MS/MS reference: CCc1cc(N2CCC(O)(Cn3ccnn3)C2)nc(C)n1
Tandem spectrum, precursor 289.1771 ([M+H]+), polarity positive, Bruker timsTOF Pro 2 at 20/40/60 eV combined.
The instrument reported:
Masse 107.0607, Int. 0.06 = C6H7N2+ / Masse 122.0843, Int. 0.05 = C7H10N2+ / Masse 150.1035, Int. 0.12 = C8H12N3+ / Masse 151.1108, Int. 0.05 / Masse 162.1047, Int. 0.02 = C9H12N3+ / Masse 164.1189, Int. 0.10 = C9H14N3+ / Masse 178.1343, Int. 0.04 = C10H16N3+ / Masse 189.1271, Int. 0.04 / Masse 204.1501, Int. 1.00 = C12H18N3+ / Masse 206.1299, Int. 0.05 = C11H16N3O+ / Masse 220.1454, Int. 0.06 = C12H18N3O+ / Masse 221.1523, Int. 0.05 / Masse 261.1720, Int. 0.09 / Masse 289.1776, Int. 0.40 = C14H21N6O+
